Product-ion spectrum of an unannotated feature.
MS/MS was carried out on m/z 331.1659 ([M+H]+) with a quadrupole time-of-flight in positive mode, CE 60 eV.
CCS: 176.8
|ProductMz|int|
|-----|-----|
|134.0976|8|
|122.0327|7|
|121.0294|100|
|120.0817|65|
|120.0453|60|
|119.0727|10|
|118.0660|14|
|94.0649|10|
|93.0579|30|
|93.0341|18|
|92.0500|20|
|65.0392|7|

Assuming [M+H]+, what neutral mass results? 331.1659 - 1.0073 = 330.1586 Da.
Within 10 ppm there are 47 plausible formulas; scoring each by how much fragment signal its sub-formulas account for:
C11H22N8O2S -0.1 ppm, 92%
C15H23FN2O5 -1.4 ppm, 92%
C18H22N2O4 +2.0 ppm, 92%
Tie-break: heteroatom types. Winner C18H22N2O4 (+2.0 ppm, RDBE 9); runner-up C11H22N8O2S needs more element kinds.
My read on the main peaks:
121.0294 C7H5O2+, loss of C11H18N2O2
120.0817 C8H10N+, loss of C10H13NO4
120.0453 C7H6NO+, loss of C11H17NO3
93.0579 C6H7N+, loss of C12H16NO4
92.0500 C6H6N+, loss of C12H17NO4
Observed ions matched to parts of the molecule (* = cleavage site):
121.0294 *Cc1cc(C(*)=O)c(C)o1
120.0453 *C(=O)C(*)c1ccncc1
93.0579 *C(*)c1ccncc1
92.0500 *C(*)c1ccncc1
What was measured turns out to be COC(=O)c1cc(CNC(=O)C(c2ccncc2)C(C)C)oc1C, i.e. C18H22N2O4.
